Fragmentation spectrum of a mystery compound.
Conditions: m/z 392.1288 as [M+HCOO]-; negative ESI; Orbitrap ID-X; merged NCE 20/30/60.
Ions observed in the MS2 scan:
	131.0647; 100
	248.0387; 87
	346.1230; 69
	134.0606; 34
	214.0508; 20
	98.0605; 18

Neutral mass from [M+HCOO]-: 392.1288 - 44.9982 = 347.1306 Da.
Accurate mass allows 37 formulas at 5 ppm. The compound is C17H21N3O3S (+0.7 ppm, 9 rings plus double bonds).
Subformula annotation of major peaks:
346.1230 C17H20N3O3S-, loss of formic acid from the adduct (CH2O2)
248.0387 C12H10NO3S-, loss of C6H12N2O2
214.0508 C12H8NO3-, loss of C6H14N2O2S
134.0606 C8H8NO-, loss of C10H14N2O4S
131.0647 C5H11N2S-, loss of C13H11NO5
98.0605 C5H8NO-, loss of C13H14N2O4S
Conclusion: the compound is CCN=C1SC(CC(=O)Nc2ccc(C(C)=O)cc2)C(=O)N1CC, formula C17H21N3O3S.
